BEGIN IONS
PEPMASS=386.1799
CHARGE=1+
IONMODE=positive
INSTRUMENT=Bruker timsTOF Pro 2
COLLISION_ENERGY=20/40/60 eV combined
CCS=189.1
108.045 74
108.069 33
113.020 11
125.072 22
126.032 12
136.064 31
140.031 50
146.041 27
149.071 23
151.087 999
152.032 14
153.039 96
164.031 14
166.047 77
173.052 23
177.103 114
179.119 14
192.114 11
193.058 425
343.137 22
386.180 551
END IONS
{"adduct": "[M+H]+", "formula": "C20H21F2N5O", "rdbe": "12", "groups": "methoxy, tertiary amine, aniline nitrogen, benzene ring, pyridine, piperazine, pyrazole", "smiles": "COc1ccnc(N2CCN(Cc3ccn(-c4ccc(F)cc4F)n3)CC2)c1"}
